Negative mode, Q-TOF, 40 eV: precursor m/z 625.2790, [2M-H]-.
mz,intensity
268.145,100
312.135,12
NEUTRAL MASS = 313.1426
FORMULA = C17H19N3O3
FRAGMENTS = 312.135 C17H18N3O3-; 268.145 C16H18N3O-
RDBE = 10
SMILES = O=C(O)Cc1cccc(NC(=O)c2ccnn2CC2CCC2)c1
